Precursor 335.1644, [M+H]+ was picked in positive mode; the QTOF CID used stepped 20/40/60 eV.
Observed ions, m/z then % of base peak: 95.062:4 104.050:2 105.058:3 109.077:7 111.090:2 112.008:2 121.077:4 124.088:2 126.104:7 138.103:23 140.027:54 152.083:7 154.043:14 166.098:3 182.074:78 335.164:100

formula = C17H23ClN4O
smiles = CCCN(CC(=O)Nc1c(C)nn(C)c1C)c1ccc(Cl)cc1
